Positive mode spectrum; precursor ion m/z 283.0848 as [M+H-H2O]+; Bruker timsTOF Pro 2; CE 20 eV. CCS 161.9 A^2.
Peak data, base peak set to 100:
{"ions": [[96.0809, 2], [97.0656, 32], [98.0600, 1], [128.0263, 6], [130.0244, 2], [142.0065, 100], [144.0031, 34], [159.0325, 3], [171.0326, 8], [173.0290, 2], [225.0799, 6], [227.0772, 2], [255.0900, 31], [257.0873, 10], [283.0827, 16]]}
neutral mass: 300.0877
formula: C13H17ClN2O4
rdbe: 6
smiles: Cn1cc(Cl)cc1C(=O)NCC1(C(=O)O)CCOCC1
